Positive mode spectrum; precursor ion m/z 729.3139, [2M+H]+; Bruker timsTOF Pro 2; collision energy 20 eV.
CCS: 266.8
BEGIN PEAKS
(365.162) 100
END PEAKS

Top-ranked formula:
C20H20N4O3
